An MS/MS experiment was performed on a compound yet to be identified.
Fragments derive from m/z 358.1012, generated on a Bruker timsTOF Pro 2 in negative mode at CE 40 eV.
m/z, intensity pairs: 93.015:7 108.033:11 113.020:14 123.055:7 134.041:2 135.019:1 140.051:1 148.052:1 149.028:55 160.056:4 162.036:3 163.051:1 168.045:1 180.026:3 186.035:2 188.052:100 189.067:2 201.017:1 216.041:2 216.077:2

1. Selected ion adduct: [M-H]-
2. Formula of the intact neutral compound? C18H15F2N3O3
3. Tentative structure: Cn1cc(NC(=O)CCc2ncc(-c3c(F)cccc3F)o2)ccc1=O
